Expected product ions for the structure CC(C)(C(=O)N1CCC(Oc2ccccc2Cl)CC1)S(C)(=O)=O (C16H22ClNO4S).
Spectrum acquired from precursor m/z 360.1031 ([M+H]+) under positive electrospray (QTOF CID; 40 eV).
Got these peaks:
mid-size peaks (5-30%): 83.073; 153.114
big peaks (30-100%): 82.065; 84.081; 121.032; 124.112; 125.120; 149.027; 152.107; 154.123; 252.116
